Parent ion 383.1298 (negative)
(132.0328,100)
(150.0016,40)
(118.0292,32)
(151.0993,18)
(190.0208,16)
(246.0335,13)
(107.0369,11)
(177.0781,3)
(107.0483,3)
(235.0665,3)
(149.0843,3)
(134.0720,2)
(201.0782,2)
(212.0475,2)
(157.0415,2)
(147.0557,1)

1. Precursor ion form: [M-H]-
2. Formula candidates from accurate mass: C18H20N6O2S (+0.6 ppm), C20H20F4O3 (+5.8 ppm), C16H30Cl2N2O2S (-8.9 ppm); 130 CHNOPSFCl formulas within 10 ppm
3. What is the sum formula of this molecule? C18H20N6O2S
4. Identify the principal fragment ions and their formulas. 190.0208 C7H4N5S-; 151.0993 C7H11N4-; 150.0016 C7H4NOS-
5. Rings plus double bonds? 12
6. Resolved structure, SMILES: COc1ccc(Nc2nc(C(=O)N3CCCCC3c3nc[nH]n3)cs2)cc1
7. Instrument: Bruker timsTOF Pro 2
8. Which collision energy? 60 eV
9. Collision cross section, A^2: 206.9
